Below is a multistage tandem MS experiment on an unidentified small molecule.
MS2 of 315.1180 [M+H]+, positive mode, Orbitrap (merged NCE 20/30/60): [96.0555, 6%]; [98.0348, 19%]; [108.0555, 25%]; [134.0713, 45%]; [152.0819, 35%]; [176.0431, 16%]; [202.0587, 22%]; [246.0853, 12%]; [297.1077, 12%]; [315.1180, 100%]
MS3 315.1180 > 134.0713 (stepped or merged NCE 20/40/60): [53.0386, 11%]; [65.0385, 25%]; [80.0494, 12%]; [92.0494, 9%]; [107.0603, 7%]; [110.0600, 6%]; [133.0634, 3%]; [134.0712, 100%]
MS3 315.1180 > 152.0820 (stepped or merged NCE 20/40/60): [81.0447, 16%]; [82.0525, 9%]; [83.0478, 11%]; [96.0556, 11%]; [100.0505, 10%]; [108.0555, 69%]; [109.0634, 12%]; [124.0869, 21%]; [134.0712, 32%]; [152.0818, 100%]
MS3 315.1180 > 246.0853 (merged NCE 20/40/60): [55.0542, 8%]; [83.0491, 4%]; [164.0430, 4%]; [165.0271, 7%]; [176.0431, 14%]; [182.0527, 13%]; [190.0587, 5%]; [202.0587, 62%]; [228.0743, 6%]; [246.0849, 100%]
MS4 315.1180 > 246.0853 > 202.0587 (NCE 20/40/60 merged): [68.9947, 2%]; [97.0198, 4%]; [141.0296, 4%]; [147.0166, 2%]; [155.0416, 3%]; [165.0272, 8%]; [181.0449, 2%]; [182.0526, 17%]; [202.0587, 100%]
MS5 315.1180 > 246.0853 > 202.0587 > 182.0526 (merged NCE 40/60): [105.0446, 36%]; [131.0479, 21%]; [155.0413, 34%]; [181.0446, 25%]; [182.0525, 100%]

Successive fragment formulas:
C12H14F3N6O+ -(C5H6F3N3O)-> C7H8N3+
C12H14F3N6O+ -(C5H4F3N3)-> C7H10N3O+
C12H14F3N6O+ -(C2H3N3)-> C10H11F3N3O+ -(C2H4O)-> C8H7F3N3+ -(FH)-> C8H6F2N3+
Formula: C12H13F3N6O
Smiles: FC(F)(F)c1ccnc(NCC2CCC(c3ncn[nH]3)O2)n1
Name: N-{[(2R,5S)-5-(1H-1,2,4-triazol-5-yl)oxolan-2-yl]methyl}-4-(trifluoromethyl)pyrimidin-2-amine
